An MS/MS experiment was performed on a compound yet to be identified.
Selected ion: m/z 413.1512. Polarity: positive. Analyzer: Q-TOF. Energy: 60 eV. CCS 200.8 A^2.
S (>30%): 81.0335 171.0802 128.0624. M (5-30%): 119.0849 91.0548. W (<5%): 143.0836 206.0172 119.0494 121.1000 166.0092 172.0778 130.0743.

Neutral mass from [M+Na]+: 413.1512 - 22.9892 = 390.1620 Da.
117 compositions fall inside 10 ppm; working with C20H26N2O4S (+1.7 ppm; RDBE 9).
Key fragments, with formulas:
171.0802 C12H11O+, loss of C8H15N2NaO3S
128.0624 C10H8+, loss of C10H18N2NaO4S
119.0849 C9H11+, loss of C11H15N2NaO4S
91.0548 C7H7+, loss of C13H19N2NaO4S; benzyl/tropylium
81.0335 C5H5O+, loss of C15H21N2NaO3S
Top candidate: N-({5-[3-methyl-2-(4-methylphenyl)piperidine-1-carbonyl]furan-2-yl}methyl)methanesulfonamide, C20H26N2O4S, SMILES C1(C)CCCN(C(=O)c2ccc(CNS(C)(=O)=O)o2)C1c1ccc(C)cc1
